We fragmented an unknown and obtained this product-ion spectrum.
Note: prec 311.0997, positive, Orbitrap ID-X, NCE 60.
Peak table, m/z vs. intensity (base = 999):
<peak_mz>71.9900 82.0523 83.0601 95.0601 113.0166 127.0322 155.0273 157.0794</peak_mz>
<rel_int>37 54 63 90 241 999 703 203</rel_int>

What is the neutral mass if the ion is [M+H]+? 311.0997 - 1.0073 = 310.0924 Da.
My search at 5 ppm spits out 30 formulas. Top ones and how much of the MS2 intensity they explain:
C13H18N4OS2 +0.7 ppm, 100%
C12H20ClFN2O2S +2.0 ppm, 100%
C10H19FN4O2S2 -3.0 ppm, 100%
C10H16F2N4O3S +4.2 ppm, 100%
C11H23N2O2PS2 -4.6 ppm, 100%
Tie-break: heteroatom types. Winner C13H18N4OS2 (+0.7 ppm, RDBE 7); runner-up C10H19FN4O2S2 needs more element kinds.
Subformula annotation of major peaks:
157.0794 C7H13N2S+, loss of C6H6N2OS
155.0273 C6H7N2OS+, loss of C7H12N2S
127.0322 C5H7N2S+, loss of C8H12N2OS
113.0166 C4H5N2S+, loss of C9H14N2OS
83.0601 C4H7N2+, loss of C9H12N2OS2
82.0523 C4H6N2+, loss of C9H13N2OS2
71.9900 C2H2NS+, loss of C11H17N3OS
Hence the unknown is Cn1ccnc1SCC(=O)Nc1nc(C(C)(C)C)cs1, corresponding to C13H18N4OS2.
Caveat: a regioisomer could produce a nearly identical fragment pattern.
